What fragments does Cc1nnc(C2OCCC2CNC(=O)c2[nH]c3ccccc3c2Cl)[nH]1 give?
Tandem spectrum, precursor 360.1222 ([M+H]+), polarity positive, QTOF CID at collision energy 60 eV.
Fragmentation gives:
150.0107|100 <C8H5ClN+>, 178.0055|93 <C9H5ClNO+>, 122.9998|51, 136.0872|42 <C7H10N3+>, 166.0977|12 <C8H12N3O+>, 78.0343|11 <C5H4N+>, 148.0872|9 <C8H10N3+>, 95.0606|8, 96.0566|7 <C4H6N3+>, 138.1026|7 <C7H12N3+>, 134.0714|6 <C7H8N3+>, 135.0787|6, 124.0869|5 <C6H10N3+>, 83.0497|5 <C5H7O+>, 97.0638|4, 84.0555|4 <C3H6N3+>, 121.0642|4, 80.0501|3 <C5H6N+>, 123.0794|3, 110.0354|3 <C4H4N3O+>
Ion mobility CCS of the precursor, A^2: 186.6
